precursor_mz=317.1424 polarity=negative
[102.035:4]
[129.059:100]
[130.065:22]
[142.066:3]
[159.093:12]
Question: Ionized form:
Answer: [M-H]-
Question: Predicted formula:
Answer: C19H18N4O
Question: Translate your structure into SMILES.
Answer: c1cc(CNC(=O)NCCc2cccc3[nH]ccc23)ccc1C#N
Question: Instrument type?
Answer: Bruker timsTOF Pro 2
Question: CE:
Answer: 60 eV
Question: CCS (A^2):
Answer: 173.2
